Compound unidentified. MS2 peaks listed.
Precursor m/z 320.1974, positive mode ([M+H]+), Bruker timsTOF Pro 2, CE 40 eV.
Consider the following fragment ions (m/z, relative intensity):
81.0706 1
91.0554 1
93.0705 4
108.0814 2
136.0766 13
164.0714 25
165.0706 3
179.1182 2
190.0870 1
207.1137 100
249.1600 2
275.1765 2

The [M+H]+ assignment implies a neutral mass of 320.1974 - 1.0073 = 319.1901 Da.
Tolerance 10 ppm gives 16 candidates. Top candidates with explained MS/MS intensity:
C10H25N9OS -0.5 ppm, 79%
C17H25N3O3 +1.7 ppm, 96%
C12H26ClN7O +4.3 ppm, 88%
C10H22FN9O2 +6.5 ppm, 81%
Formula C17H25N3O3 matches the most product ion signal (+1.7 ppm, 7 rings plus double bonds).
Breaking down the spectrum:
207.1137 C11H15N2O2+, loss of C6H11NO
164.0714 C9H10NO2+, loss of C8H16N2O
136.0766 C8H10NO+, loss of C9H16N2O2
93.0705 C7H9+, loss of C10H17N3O3
The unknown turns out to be 4-[2-hydroxy-6-(propan-2-yl)pyridine-4-carbonyl]-3-(2-methylpropyl)piperazin-2-one; its formula is C17H25N3O3 and its SMILES is CC(C)CC1C(=O)NCCN1C(=O)c1cc(C(C)C)[nH]c(=O)c1.
Heads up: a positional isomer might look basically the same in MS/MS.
